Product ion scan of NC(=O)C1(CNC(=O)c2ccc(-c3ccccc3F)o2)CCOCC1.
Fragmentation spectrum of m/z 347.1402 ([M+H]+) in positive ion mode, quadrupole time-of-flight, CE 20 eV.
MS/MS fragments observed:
S [>30%]: m/z 119.086, 302.119 [C17H17FNO3+], 330.113 [C18H17FNO4+]
M [5-30%]: m/z 97.065 [C6H9O+], 189.036 [C11H6FO2+], 199.108, 206.061 [C11H9FNO2+], 218.062 [C12H9FNO2+], 272.109 [C16H15FNO2+]
W [<5%]: m/z 91.054, 181.096 [C9H13N2O2+], 284.106 [C17H15FNO2+]
